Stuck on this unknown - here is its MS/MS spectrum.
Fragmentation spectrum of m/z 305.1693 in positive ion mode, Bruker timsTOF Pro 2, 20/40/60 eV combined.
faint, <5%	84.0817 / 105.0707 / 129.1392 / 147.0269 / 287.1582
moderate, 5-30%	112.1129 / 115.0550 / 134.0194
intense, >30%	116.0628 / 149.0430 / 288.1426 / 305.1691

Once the [M+H]+ adduct is accounted for, M = 305.1693 - 1.0073 = 304.1620 Da.
A 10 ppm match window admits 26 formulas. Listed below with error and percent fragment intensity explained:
C17H24N2OS +3.6 ppm, 100%
C9H20N8O4 +4.2 ppm, 73%
C7H22F2N8OS +4.9 ppm, 68%
C14H22F2N2O3 +7.1 ppm, 73%
C10H21FN8S +8.7 ppm, 91%
The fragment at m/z 287.1582 argues against C10H21FN8S, since only C17H24N2OS gives a fit, namely C17H23N2S+.
Best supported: C17H24N2OS, mass error +3.6 ppm, RDBE 7.
Formulas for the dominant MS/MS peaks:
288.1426 C17H22NOS+, loss of ammonia (H3N)
149.0430 C9H9S+, loss of C8H16N2O
134.0194 C8H6S+, loss of C9H19N2O
116.0628 C9H8+, loss of C8H17N2OS
115.0550 C9H7+, loss of C8H18N2OS
112.1129 C7H14N+, loss of C10H11NOS
84.0817 C5H10N+, loss of C12H15NOS; tetrahydropyridinium (piperidine type)
Fragment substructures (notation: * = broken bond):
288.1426 *CCC1CCCCN1C(=O)C1CCSc2ccccc21
149.0430 *C1CCSc2ccccc21
134.0194 *CCSc1ccccc1*
Final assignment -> 2-[1-(3,4-dihydro-2H-1-benzothiopyran-4-carbonyl)piperidin-2-yl]ethan-1-amine, C17H24N2OS, NCCC1CCCCN1C(=O)C1CCSc2ccccc21
